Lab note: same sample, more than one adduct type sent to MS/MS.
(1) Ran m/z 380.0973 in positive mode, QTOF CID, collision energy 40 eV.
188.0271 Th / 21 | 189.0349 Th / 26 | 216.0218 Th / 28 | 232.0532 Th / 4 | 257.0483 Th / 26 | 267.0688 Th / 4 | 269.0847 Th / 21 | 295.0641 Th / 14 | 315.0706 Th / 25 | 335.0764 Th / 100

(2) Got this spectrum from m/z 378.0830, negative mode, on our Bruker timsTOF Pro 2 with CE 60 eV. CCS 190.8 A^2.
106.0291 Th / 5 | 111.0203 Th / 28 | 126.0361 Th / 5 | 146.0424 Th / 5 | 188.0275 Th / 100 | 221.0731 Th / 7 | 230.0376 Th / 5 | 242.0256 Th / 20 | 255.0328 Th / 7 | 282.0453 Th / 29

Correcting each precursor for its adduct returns 379.0900 from 380.0973 as [M+H]+; 379.0903 from 378.0830 as [M-H]-.
formula: C18H16ClF2N3O2
fragments: from the [M-H]- precursor, 255.0328 C14H8ClN2O-; 188.0275 C11H7ClN-; 126.0361 C6H5FNO-; 111.0203 C4H3N2O2-; 106.0291 C6H4NO-
smiles: NC(=O)C1(NC(=O)c2cncc(-c3ccc(Cl)cc3)c2)CC(C(F)F)C1
